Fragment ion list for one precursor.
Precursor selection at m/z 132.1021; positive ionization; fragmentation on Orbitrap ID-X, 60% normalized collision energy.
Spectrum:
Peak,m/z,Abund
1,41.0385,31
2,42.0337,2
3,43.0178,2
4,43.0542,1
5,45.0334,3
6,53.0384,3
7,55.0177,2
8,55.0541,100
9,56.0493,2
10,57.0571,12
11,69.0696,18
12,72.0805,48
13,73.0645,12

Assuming [M+H]+, subtracting the adduct gives 132.1021 - 1.0073 = 131.0948 Da for the neutral.
The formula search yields C6H13NO2 as the only fit within 5 ppm (error +1.5 ppm; RDBE 1).
Which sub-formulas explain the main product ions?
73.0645 C4H9O+, loss of C2H5NO
72.0805 C4H10N+, loss of acetic acid (C2H4O2)
69.0696 C5H9+, loss of CH5NO2
57.0571 C3H7N+, loss of C3H7O2
55.0541 C4H7+, loss of C2H7NO2
53.0384 C4H5+, loss of C2H9NO2
41.0385 C3H5+, loss of C3H9NO2
Substructure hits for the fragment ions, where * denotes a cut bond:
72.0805 *C(N)C(C)C
69.0696 *CC(*)C(C)C
55.0541 *C(*)C(C)C
53.0384 *C(*)C(C)C
Can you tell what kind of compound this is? Amino acids, peptides, and analogues
Final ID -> CC(C)C(N)CC(=O)O | C6H13NO2
